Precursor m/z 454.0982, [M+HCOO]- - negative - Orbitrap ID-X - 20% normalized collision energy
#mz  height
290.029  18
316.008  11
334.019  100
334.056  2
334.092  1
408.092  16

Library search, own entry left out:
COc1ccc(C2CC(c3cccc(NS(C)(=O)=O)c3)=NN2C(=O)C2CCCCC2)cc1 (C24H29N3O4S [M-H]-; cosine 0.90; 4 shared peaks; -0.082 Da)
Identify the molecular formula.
C18H24BrN3O3
2D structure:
O=C(Nc1ccc(Br)cc1N)C1C2CCC(C2)N1C(=O)OC(C)(C)C
